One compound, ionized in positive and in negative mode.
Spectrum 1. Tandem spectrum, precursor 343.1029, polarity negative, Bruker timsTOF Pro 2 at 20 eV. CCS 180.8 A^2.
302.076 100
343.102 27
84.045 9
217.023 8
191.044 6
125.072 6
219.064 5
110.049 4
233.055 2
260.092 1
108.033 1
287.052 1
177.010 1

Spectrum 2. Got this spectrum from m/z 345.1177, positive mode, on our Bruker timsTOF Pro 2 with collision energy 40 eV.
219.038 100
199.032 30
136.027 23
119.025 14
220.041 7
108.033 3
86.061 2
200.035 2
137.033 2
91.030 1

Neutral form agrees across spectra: 344.1102 from 343.1029 as [M-H]-, 344.1104 from 345.1177 as [M+H]+.
Q: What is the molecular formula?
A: C14H15F3N4O3
Q: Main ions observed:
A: from the [M+H]+ precursor, 219.038 C8H6F3N2O2+; 199.032 C8H5F2N2O2+
Q: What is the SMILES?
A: Cc1noc(C)c1N(C)C(=O)Nc1ccc(OCC(F)(F)F)nc1
